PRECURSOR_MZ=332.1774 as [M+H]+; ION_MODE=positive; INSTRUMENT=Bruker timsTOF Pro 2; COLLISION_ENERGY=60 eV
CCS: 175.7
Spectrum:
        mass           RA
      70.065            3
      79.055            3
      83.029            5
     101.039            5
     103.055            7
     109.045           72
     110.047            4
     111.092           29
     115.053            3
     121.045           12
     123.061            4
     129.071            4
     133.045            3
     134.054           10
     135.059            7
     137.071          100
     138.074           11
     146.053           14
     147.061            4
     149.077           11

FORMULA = C18H22FN3O2
SMILES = Cc1nn(C)c(C)c1C(=O)NC1(c2cccc(F)c2)CCOCC1
